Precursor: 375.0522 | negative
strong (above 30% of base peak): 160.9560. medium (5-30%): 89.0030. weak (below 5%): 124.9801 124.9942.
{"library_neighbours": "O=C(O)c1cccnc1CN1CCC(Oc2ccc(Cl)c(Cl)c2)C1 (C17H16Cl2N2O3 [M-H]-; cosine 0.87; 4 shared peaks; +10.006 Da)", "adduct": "[M+HCOO]-", "candidate_formulas": "C14H16Cl2N2O3 (+0.6 ppm), C12H15ClN4O3S (-4.1 ppm), C13H7FN6O4 (+8.2 ppm), C16H12FN2O3P (-9.0 ppm); 99 CHNOPSFCl formulas within 10 ppm", "formula": "C14H16Cl2N2O3", "fragments": "160.9560 C6H3Cl2O-; 124.9801 C6H2ClO-; 89.0030 C6HO-", "groups": "amide; benzene ring; piperidine; aryl chloride", "smiles": "NC(=O)C1CCCN(C(=O)COc2ccc(Cl)cc2Cl)C1", "instrument": "Bruker timsTOF Pro 2", "collision_energy": "60 eV", "ccs": "183.6"}
